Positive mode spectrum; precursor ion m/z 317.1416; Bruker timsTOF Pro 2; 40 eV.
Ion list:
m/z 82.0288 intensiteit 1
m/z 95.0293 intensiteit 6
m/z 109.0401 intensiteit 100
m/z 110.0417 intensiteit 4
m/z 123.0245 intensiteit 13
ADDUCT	[M+H]+
FORMULA	C16H17FN4O2
SMILES	Cn1cc(C(=O)N2CCN(C(=O)c3cccc(F)c3)CC2)cn1
